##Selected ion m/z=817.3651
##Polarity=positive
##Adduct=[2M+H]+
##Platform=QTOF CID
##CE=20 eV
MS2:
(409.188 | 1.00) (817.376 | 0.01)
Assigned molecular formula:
C22H24N4O4
Q: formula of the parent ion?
C44H49N8O8+
